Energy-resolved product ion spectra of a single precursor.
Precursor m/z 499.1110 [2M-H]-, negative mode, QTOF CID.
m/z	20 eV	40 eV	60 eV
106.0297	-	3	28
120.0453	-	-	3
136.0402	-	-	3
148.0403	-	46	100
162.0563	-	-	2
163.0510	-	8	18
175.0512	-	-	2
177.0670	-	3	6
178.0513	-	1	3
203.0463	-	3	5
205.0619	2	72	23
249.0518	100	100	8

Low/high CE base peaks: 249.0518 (C11H9N2O5-) / 148.0403 (C8H6NO2-).
{"fragments": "249.0518 C11H9N2O5-, 205.0619 C10H9N2O3-, 163.0510 C8H7N2O2-, 148.0403 C8H6NO2-, 106.0297 C6H4NO-", "formula": "C11H10N2O5", "smiles": "O=C(O)CNC(=O)c1ccc2c(c1)NC(=O)CO2"}
